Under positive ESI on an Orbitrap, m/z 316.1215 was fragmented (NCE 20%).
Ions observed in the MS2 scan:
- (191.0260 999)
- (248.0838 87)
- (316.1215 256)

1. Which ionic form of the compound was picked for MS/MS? [M+H]+
2. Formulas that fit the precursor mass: C17H18ClN3O (+1.2 ppm), C15H17N5OS (-3.7 ppm), C15H23ClNO2P (-4.0 ppm), C16H23Cl2NO (-4.6 ppm); 21 CHNOPSFCl formulas within 5 ppm
3. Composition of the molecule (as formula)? C17H18ClN3O
4. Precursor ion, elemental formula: C17H19ClN3O+
5. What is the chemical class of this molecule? Benzenoids > Benzene and substituted derivatives > Halobenzenes
6. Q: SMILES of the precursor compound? Clc1cccc(-c2ccc(CNCCCn3ccnc3)o2)c1
7. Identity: N-{[5-(3-chlorophenyl)-2-furyl]methyl}-N-[3-(1H-imidazol-1-yl)propyl]amine
